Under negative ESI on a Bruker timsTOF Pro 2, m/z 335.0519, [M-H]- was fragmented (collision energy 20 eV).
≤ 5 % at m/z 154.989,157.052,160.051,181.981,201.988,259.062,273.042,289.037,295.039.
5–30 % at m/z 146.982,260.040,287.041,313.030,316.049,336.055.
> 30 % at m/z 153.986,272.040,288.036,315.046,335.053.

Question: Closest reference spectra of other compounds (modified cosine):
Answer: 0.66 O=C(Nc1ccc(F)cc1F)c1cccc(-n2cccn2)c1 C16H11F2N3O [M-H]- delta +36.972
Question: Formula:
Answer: C15H11ClF2N4O
Question: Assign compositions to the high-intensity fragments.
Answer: 315.046 C15H9ClFN4O-; 295.039 C15H8ClN4O-; 288.036 C14H8ClFN3O-; 153.986 C7H2ClFN-; 146.982 C6H2ClF2-
Question: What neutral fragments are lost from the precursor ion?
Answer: FH (hydrogen fluoride) to 315.046
Question: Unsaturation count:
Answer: 11
Question: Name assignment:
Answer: N-[(4-chloro-2,5-difluorophenyl)methyl]-1-methyl-1H-pyrazolo[3,4-b]pyridine-5-carboxamide
Question: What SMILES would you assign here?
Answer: Cn1ncc2cc(C(=O)NCc3cc(F)c(Cl)cc3F)cnc21
